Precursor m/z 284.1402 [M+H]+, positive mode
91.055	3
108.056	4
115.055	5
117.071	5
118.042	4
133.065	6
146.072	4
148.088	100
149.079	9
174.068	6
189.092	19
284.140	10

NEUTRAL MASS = 283.1321
FORMULA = C16H17N3O2
DIAGNOSTIC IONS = 91.055 = benzyl/tropylium
SMILES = C1CC(c2ccc3c(c2)OCCO3)N(c2ncccn2)C1
NAME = 2-[2-(2,3-dihydro-1,4-benzodioxin-6-yl)pyrrolidin-1-yl]pyrimidine
INSTRUMENT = Bruker timsTOF Pro 2
COLLISION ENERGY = 20/40/60 eV combined
CCS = 161.4
